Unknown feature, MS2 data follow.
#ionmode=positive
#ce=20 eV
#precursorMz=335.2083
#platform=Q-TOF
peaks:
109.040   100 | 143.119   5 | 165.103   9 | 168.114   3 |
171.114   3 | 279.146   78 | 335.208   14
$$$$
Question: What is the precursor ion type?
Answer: [M+H]+
Question: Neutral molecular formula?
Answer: C17H26N4O3
Question: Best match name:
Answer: 1-tert-butyl-3-methyl-N-(1-methyl-2,5-dioxopyrrolidin-3-yl)-N-propyl-1H-pyrazole-4-carboxamide
Question: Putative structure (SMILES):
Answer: CCCN(C(=O)c1cn(C(C)(C)C)nc1C)C1CC(=O)N(C)C1=O
